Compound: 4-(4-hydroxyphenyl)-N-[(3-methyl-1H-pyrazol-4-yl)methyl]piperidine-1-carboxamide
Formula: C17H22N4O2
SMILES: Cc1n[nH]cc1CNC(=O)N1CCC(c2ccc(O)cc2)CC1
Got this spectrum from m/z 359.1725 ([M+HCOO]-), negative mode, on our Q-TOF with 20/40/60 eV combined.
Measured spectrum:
[132.0570,5] [176.1077,31] [219.1143,67] [270.1620,40] [313.1673,100]
